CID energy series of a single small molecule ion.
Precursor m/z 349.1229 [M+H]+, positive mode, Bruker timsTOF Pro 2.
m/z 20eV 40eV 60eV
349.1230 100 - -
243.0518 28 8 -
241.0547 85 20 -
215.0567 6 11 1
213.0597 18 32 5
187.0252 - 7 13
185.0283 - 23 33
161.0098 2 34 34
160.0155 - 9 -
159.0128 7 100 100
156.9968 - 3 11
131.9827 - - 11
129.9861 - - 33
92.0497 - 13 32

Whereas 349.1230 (C17H19ClFN4O+) is the most intense fragment under gentle conditions, 159.0128 (C6H5ClFN2+) prevails under harsh ones.
- Major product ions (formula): 241.0547 C11H11ClFN2O+, 213.0597 C10H11ClFN2+, 185.0283 C8H7ClFN2+, 159.0128 C6H5ClFN2+, 156.9968 C6H3ClFN2+, 129.9861 C5H2ClFN+, 92.0497 C6H6N+
- Give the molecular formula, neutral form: C17H18ClFN4O
- Give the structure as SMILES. N1(c2ncc(Cl)cc2F)CCC(C(=O)NCc2cccnc2)CC1
